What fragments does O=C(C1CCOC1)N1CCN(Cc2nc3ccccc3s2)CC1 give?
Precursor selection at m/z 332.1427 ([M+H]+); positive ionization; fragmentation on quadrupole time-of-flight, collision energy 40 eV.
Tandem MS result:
69.0340 (2), 70.0652 (6), 71.0493 (5), 82.0652 (3), 84.0684 (4), 97.0290 (3), 98.0843 (7), 99.0445 (10), 99.0921 (100), 101.1075 (2), 111.0922 (2), 127.0872 (99), 142.0871 (14), 148.0224 (22), 168.1025 (9), 197.1295 (72), 234.1069 (7)
CCS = 175.2
